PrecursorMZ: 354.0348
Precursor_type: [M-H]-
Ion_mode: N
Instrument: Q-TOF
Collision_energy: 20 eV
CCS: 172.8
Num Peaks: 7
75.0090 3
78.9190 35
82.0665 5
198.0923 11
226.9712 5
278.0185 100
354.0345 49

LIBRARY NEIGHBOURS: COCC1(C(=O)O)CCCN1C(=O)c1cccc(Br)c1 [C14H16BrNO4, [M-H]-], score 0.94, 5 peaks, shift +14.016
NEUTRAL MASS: 355.0419
FORMULA: C15H18BrNO4
FRAGMENTS: 278.0185 C13H13BrNO-; 198.0923 C13H12NO-; 82.0665 C5H8N-; 78.9190 Br-
GROUPS: carboxylic acid; amide; methoxy; benzene ring; pyrrolidine; aryl bromide
SMILES: c1(C(=O)N2CCCC2(COC)C(=O)O)ccc(C)c(Br)c1
